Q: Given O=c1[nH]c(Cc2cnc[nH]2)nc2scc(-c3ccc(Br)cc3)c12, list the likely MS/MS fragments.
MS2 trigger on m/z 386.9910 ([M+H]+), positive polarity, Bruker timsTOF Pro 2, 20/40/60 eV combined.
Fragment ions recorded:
81.0447 63 C4H5N2+
109.0396 7
173.0305 15
186.0135 11
201.0251 54 C9H5N4S+
308.0730 9 C16H12N4OS+
386.9916 100 C16H12BrN4OS+
Collision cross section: 185.2
